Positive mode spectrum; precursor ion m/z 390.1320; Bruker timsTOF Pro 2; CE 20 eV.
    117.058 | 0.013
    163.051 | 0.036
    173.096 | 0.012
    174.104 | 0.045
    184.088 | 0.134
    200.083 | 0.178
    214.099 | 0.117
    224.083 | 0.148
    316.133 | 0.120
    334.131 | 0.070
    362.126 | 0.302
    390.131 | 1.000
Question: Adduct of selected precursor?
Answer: [M+H]+
Question: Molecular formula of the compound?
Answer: C19H15N7O3
Question: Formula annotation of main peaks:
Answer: 316.133 C17H14N7+; 200.083 C11H10N3O+; 184.088 C11H10N3+
Question: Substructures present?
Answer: amide, nitro, benzene ring, imidazole
Question: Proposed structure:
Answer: Cc1ccc(-c2ncc[nH]2)cc1NC(=O)c1cn(-c2cccc([N+](=O)[O-])c2)nn1
